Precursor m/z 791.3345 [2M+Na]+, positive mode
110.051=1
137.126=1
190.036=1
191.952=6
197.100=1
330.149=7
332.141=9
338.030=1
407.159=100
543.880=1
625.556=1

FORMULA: C19H21FN6O2
SMILES: Cn1ncc2c(=O)n(CC(=O)N3CCC(Nc4ccccc4F)CC3)cnc21
INSTRUMENT: Bruker timsTOF Pro 2
COLLISION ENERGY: stepped 20/40/60 eV
CCS: 269.6
